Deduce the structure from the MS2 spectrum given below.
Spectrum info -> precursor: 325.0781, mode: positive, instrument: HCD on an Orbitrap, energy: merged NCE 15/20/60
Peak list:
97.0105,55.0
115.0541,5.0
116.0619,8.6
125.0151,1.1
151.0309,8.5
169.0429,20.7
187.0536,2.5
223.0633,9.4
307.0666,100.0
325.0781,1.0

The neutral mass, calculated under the [M+H]+ assumption, is 325.0781 - 1.0073 = 324.0708 Da.
Formula: C15H17ClN2O2S, +2.8 ppm, RDBE 8 (one of 50 candidates at 5 ppm).
Working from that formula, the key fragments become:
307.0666 C15H16ClN2OS+, loss of water (H2O)
223.0633 C11H12ClN2O+, loss of C4H6OS
169.0429 C7H9N2OS+, loss of C8H9ClO
151.0309 C9H8Cl+, loss of C6H10N2O2S
116.0619 C9H8+, loss of C6H10ClN2O2S
115.0541 C9H7+, loss of C6H11ClN2O2S
97.0105 C5H5S+, loss of C10H13ClN2O2
Substructures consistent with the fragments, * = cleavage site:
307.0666 *C(CCNC(=O)NCc1cccs1)c1cccc(Cl)c1
223.0633 *CNC(=O)NCCC(*)c1cccc(Cl)c1
169.0429 *CNC(=O)NCc1cccs1
151.0309 *CCC(*)c1cccc(Cl)c1
Hence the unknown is O=C(NCCC(O)c1cccc(Cl)c1)NCc1cccs1, corresponding to C15H17ClN2O2S.
